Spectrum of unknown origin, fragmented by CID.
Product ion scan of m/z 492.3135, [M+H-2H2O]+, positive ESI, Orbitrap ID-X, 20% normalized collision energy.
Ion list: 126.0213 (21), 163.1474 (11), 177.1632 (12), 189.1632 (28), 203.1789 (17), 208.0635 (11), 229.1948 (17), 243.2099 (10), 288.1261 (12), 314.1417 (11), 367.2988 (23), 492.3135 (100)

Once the [M+H-2H2O]+ adduct is accounted for, M = 492.3135 + 35.0139 = 527.3274 Da.
Accurate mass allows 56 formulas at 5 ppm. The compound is C28H49NO6S (-1.3 ppm, 5 rings plus double bonds).
Fragment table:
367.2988 C26H39O+, loss of C2H7NO3S
314.1417 C15H24NO4S+, loss of C13H22
288.1261 C13H22NO4S+, loss of C15H24
229.1948 C17H25+, loss of C11H21NO4S
208.0635 C7H14NO4S+, loss of C21H32
203.1789 C15H23+, loss of C13H23NO4S
189.1632 C14H21+, loss of C14H25NO4S
177.1632 C13H21+, loss of C15H25NO4S
126.0213 C2H8NO3S+, loss of C26H38O
Fragments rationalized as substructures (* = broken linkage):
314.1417 *CCC1(C)C(*)CCC1C(C)CCC(=O)NCCS(=O)(=O)O
288.1261 *C1CCC(C(C)CCC(=O)NCCS(=O)(=O)O)C1(*)C
208.0635 *C(C)CCC(=O)NCCS(=O)(=O)O
126.0213 *NCCS(=O)(=O)O
Output: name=Tauro-Obeticholic acid; formula=C28H49NO6S; smiles=CCC1C(O)C2C3CCC(C(C)CCC(=O)NCCS(=O)(=O)O)C3(C)CCC2C2(C)CCC(O)CC12
Exact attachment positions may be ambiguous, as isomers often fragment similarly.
